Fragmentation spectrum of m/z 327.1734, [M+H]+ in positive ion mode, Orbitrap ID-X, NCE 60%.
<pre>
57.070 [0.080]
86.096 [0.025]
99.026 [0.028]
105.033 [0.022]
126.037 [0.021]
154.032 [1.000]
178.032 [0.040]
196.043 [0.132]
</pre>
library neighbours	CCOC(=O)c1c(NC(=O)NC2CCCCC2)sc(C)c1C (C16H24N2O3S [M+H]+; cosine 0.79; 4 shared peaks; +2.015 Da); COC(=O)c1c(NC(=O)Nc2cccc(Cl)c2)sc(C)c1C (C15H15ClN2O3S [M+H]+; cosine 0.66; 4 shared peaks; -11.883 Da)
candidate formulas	C16H26N2O3S (-0.9 ppm), C14H20F2N6O (-1.7 ppm), C17H27O4P (+4.4 ppm), C16H29ClF2S (+4.5 ppm); 20 CHNOPSFCl formulas within 5 ppm
formula	C16H26N2O3S
groups	ester, amide, secondary amine, thiophene
smiles	CCOC(=O)c1cc(CC)sc1NC(=O)CCNC(C)(C)C
